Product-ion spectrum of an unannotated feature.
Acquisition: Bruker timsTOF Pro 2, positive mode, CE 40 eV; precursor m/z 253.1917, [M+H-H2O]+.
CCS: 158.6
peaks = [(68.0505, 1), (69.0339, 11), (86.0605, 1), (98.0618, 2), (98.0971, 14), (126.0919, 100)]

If [M+H-H2O]+ is correct, the neutral compound is 253.1917 + 17.0033 = 270.1950 Da.
4 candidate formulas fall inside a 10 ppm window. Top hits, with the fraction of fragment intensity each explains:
C14H26N2O3 +2.4 ppm, 100%
C7H23FN8O2 +8.1 ppm, 12%
C14H26N2O3 accounts for the largest share of fragment intensity and is selected (+2.4 ppm, RDBE 3).
Taking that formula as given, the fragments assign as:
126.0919 C7H12NO+, loss of C7H13NO
98.0971 C6H12N+, loss of C8H13NO2
69.0339 C4H5O+, loss of C10H20N2O
The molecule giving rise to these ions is C(=O)(NC(CO)CC(C)C)C(CC)N1CCCC1=O (C14H26N2O3).
